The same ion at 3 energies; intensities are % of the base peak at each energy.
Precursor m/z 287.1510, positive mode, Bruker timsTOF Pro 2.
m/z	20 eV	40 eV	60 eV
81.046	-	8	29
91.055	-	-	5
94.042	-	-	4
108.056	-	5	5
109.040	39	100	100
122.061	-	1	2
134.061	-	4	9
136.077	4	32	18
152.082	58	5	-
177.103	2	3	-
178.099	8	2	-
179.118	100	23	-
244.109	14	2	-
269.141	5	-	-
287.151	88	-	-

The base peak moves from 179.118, C10H15N2O+, at the lowest energy to 109.040, C5H5N2O+, at the highest.
ADDUCT	[M+H]+
FRAGMENTS	244.109 C13H14N3O2+; 179.118 C10H15N2O+; 152.082 C7H10N3O+; 136.077 C8H10NO+; 109.040 C5H5N2O+; 81.046 C4H5N2+
FORMULA	C15H18N4O2
SMILES	Cc1nc(C(=O)N2CCN(c3cccc(O)c3)CC2)c[nH]1
